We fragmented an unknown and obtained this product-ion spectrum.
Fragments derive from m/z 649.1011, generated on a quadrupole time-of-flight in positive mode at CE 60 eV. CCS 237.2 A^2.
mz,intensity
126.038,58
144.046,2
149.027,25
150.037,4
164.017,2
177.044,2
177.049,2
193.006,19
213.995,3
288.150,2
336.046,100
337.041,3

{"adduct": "[2M+Na]+", "formula": "C12H15N3O3S2", "smiles": "CCc1nc(CS(=O)(=O)Cc2noc(C3CC3)n2)cs1", "name": "5-cyclopropyl-3-{[(2-ethyl-1,3-thiazol-4-yl)methanesulfonyl]methyl}-1,2,4-oxadiazole"}
